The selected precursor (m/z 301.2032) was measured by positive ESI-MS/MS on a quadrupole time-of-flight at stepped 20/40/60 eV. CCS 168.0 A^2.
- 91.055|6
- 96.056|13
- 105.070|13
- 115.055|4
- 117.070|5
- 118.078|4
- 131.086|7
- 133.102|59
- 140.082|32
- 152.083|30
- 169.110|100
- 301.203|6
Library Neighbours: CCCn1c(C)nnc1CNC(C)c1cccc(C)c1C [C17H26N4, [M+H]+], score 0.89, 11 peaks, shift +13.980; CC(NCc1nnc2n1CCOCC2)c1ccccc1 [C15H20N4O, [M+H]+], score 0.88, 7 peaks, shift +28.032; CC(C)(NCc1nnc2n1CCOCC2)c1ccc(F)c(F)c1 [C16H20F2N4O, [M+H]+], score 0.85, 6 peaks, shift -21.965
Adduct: [M+H]+
Neutral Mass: 300.1950
Formula: C17H24N4O
Fragments: 169.110 C7H13N4O+; 140.082 C6H10N3O+; 133.102 C10H13+
Smiles: c1(C)cc(C(C)NCc2nnc3n2CCOCC3)ccc1C
